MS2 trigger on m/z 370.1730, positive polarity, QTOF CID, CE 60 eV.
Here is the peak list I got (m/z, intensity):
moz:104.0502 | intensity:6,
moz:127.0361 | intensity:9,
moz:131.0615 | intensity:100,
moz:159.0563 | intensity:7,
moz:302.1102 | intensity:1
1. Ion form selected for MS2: [M+H]+
2. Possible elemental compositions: C15H26ClF6N (-0.2 ppm), C21H21F2N3O (+1.2 ppm), C14H26F2N3O4P (+7.7 ppm); 64 CHNOPSFCl formulas within 10 ppm
3. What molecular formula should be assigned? C21H21F2N3O
4. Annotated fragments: 159.0563 C9H7N2O+, 127.0361 C7H5F2+
5. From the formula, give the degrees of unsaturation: 12
6. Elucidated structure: O=C(Cc1c[nH]c2ncccc12)N(Cc1cc(F)ccc1F)C1CCCC1
7. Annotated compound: N-cyclopentyl-N-[(2,5-difluorophenyl)methyl]-2-{1H-pyrrolo[2,3-b]pyridin-3-yl}acetamide
